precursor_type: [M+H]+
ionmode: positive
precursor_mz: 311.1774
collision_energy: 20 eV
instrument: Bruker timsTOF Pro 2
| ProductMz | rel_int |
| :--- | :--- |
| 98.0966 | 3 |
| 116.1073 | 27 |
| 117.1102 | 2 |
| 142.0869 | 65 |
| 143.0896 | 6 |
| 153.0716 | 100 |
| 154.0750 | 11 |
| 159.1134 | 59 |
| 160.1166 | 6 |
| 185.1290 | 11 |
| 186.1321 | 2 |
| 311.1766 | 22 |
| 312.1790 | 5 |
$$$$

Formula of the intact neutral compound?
C16H23FN2O3
Give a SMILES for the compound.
C1CN(C(=O)NC(C)c2c(F)cccc2OC)CCC1CO
